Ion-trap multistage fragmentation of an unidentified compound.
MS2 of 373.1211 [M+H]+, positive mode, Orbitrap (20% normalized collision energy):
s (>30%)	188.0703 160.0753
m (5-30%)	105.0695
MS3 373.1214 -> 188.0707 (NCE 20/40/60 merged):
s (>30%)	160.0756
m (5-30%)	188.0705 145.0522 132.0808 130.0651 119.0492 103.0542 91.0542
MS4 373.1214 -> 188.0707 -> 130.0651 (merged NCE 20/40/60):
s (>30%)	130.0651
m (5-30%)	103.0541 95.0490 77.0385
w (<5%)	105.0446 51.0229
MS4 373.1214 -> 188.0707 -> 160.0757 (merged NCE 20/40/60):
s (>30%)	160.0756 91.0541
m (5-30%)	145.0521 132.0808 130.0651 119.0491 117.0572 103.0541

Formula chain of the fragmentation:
C19H21N2O4S+ -(C8H11NO2S)-> C11H10NO2+ -(C2H2O2)-> C9H8N+
C19H21N2O4S+ -(C8H11NO2S)-> C11H10NO2+ -(CO)-> C10H10NO+
formula: C19H20N2O4S
smiles: Cc1ccccc1CS(=O)(=O)NC(=O)CN1CCc2ccccc2C1=O
